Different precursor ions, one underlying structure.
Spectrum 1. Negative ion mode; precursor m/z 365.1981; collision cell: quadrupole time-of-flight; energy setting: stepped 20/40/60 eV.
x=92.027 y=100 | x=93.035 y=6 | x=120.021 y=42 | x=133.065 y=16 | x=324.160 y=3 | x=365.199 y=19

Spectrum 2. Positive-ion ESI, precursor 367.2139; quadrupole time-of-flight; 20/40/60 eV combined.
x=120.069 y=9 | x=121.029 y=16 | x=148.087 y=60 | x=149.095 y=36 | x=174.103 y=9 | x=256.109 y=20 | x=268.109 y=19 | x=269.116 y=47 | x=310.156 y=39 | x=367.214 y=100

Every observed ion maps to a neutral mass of 366.2054 from 365.1981 as [M-H]-; 366.2066 from 367.2139 as [M+H]+.
1. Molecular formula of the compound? C21H26N4O2
2. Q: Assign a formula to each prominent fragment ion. from the [M-H]- precursor, 324.160 C18H20N4O2-, 133.065 C9H9O-, 93.035 C6H5O-
3. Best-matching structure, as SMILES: C=CCOc1ccc(C(=O)NCc2ccnc(N3CCN(C)CC3)c2)cc1
